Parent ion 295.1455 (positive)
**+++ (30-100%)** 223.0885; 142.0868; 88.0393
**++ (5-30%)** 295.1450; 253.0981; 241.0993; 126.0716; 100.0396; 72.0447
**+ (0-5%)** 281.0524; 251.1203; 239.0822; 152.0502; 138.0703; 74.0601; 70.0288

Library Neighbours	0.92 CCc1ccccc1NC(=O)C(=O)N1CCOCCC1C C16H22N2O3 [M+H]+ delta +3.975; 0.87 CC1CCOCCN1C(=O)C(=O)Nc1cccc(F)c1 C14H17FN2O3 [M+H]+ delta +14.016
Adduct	[M+H]+
Neutral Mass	294.1380
Formula	C15H19FN2O3
Smiles	C(=O)(Nc1cccc(C)c1F)C(=O)N1CCOCCC1C
Instrument	Bruker timsTOF Pro 2
Collision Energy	20 eV
Ccs	165.4
